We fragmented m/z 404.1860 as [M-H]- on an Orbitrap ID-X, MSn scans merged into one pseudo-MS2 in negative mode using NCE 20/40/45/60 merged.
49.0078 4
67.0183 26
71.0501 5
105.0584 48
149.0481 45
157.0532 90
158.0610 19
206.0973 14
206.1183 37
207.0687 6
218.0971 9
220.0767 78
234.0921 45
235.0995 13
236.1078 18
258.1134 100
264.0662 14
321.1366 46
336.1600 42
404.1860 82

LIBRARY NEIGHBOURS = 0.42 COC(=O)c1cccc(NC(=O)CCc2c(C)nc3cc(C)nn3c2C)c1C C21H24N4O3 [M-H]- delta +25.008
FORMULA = C25H27NO4
FRAGMENTS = 258.1134 C15H16NO3-, 220.0767 C15H10NO-, 157.0532 C10H7NO-
SMILES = CCCCOC(=O)C1=C(C)NC2=C(C(=O)CC(c3ccccc3)C2)C1c1ccco1
